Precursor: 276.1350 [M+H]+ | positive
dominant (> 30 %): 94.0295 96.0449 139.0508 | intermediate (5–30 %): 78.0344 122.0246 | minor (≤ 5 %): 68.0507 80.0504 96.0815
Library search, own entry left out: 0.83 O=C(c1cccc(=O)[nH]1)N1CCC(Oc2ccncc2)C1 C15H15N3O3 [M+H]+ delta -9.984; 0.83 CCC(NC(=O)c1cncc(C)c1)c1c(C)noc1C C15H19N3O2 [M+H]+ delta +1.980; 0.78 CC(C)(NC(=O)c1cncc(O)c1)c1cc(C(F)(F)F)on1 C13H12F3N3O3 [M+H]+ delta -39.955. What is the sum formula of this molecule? C14H17N3O3. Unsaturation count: 8. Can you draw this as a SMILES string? Cc1noc(C)c1C(C)(C)NC(=O)c1cncc(O)c1. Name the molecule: N-[2-(3,5-dimethyl-1,2-oxazol-4-yl)propan-2-yl]-5-hydroxypyridine-3-carboxamide. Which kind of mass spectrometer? Bruker timsTOF Pro 2. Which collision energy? 60 eV. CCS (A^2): 171.9.
